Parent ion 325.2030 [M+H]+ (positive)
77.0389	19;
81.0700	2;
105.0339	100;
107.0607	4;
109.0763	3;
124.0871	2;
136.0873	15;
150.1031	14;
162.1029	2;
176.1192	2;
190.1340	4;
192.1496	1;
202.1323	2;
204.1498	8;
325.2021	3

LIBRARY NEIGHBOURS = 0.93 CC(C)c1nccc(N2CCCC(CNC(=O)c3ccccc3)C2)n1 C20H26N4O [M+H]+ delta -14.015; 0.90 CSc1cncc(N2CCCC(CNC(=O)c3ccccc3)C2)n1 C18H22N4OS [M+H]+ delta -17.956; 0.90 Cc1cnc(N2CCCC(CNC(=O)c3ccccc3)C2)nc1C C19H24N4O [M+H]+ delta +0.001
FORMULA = C19H24N4O
PRECURSOR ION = C19H25N4O+
FRAGMENTS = 204.1498 C12H18N3+; 150.1031 C8H12N3+; 136.0873 C7H10N3+; 105.0339 C7H5O+; 77.0389 C6H5+
DIAGNOSTIC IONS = 105.0339 = benzoyl; 77.0389 = phenyl
GROUPS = amide, benzene ring, piperidine
SMILES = Cc1cnc(C)c(N2CCCC(CNC(=O)c3ccccc3)C2)n1
INSTRUMENT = Bruker timsTOF Pro 2
COLLISION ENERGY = 40 eV
CCS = 177.9
